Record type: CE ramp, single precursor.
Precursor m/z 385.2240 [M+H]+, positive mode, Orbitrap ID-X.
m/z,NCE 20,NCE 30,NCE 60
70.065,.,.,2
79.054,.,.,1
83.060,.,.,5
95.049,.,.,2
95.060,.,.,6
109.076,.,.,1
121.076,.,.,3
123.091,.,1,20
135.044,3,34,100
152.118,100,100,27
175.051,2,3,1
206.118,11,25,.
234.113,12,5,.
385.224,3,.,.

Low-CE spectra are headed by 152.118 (C8H14N3+); high-CE spectra are headed by 135.044 (C8H7O2+).
1. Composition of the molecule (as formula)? C21H28N4O3
2. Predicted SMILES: COc1ccccc1C(=O)NC(C(=O)N1CCC(c2nccn2C)C1)C(C)C
